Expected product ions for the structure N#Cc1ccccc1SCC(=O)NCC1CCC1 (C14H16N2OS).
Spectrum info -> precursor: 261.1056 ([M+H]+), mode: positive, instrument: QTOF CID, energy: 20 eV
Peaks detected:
69.070, 8.8
86.096, 48.1
105.034, 13.4
141.103, 3.5
148.022, 100.0
193.043, 19.2
261.106, 49.6
